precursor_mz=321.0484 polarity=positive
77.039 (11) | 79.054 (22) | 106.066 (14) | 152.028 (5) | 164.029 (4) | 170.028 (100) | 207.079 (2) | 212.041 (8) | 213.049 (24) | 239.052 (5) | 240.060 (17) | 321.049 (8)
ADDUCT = [M+H]+
CANDIDATE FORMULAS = C13H9F5N2S (+1.4 ppm), C13H12N4O2S2 (+3.0 ppm), C8H13ClN8S2 (+5.7 ppm); 102 CHNOPSFCl formulas within 10 ppm
FORMULA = C13H12N4O2S2
PRECURSOR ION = C13H13N4O2S2+
FRAGMENTS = 240.060 C13H10N3S+; 239.052 C13H9N3S+; 170.028 C7H8NO2S+; 164.029 C7H6N3S+; 152.028 C6H6N3S+; 106.066 C7H8N+; 79.054 C6H7+; 77.039 C6H5+
SMILES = NS(=O)(=O)c1cccc(CNc2ncnc3ccsc23)c1
INSTRUMENT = Bruker timsTOF Pro 2
COLLISION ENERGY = 40 eV
CCS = 174.0
